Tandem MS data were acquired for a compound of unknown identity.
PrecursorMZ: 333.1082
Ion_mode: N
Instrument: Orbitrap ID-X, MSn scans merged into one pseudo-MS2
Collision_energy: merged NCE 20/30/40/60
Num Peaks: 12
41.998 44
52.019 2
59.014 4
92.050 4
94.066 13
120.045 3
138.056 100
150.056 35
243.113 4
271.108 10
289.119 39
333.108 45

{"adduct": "[M-H]-", "formula": "C16H18N2O6", "name": "(1S,2S,4S,5R,6S)-2-amino-4-((3-methoxybenzene-1-carbonyl)amino)bicyclo(3.1.0)hexane-2,6-dicarboxylic acid", "smiles": "COc1cccc(C(=O)NC2CC(N)(C(=O)O)C3C(C(=O)O)C23)c1"}
